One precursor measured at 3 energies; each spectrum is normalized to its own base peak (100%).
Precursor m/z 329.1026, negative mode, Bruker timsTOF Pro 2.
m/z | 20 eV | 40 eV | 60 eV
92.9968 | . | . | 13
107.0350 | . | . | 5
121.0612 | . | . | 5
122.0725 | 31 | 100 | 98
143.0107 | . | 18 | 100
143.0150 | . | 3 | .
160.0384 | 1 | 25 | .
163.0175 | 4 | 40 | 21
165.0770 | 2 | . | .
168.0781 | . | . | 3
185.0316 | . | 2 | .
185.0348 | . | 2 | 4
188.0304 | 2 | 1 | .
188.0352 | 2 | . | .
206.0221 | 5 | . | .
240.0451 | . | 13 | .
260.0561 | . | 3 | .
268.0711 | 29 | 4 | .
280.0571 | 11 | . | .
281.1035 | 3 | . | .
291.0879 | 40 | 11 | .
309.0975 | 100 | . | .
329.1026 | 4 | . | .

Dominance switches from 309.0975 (C14H12F3N4O-) to 143.0107 (C7H2F3-) across the collision energy range.
Which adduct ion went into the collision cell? [M-H]-. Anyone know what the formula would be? C14H14F4N4O. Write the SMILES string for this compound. CCC(NC(=O)c1cccc(C(F)(F)F)c1F)c1nc(C)n[nH]1.
